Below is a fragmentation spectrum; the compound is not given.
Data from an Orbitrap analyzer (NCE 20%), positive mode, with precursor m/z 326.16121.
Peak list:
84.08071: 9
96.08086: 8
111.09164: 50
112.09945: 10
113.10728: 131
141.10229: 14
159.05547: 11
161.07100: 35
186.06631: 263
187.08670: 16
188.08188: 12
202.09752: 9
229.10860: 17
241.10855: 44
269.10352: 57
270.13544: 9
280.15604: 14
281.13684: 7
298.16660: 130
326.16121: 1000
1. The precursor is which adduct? [M+H]+
2. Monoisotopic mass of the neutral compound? 325.1539
3. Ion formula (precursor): C17H20N5O2+
4. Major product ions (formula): 298.16660 C16H20N5O+; 269.10352 C14H13N4O2+; 186.06631 C10H8N3O+; 113.10728 C6H13N2+; 111.09164 C6H11N2+
5. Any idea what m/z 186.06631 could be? C10H8N3O+
6. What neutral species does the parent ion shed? CO (carbon monoxide) to 298.16660
7. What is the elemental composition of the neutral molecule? C17H19N5O2
8. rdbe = 11
9. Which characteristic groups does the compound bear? amide, lactam, benzene ring, piperazine
10. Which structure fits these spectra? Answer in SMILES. Cc1ccc(-n2cnnc2)c(C(=O)N2CCN(C3CC3)C(=O)C2)c1
